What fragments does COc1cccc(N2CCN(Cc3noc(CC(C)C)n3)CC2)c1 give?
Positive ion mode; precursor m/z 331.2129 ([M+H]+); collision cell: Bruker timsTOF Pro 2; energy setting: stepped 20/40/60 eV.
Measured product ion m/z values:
low, up to 5% | 92.0258 146.0684 161.0808 175.0879
mid, 5 to 30% | 70.0654 77.0387 107.0496 134.0607 162.0920 189.1032 190.1107 331.2136
high, over 30% | 205.1348
Collision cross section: 187.7
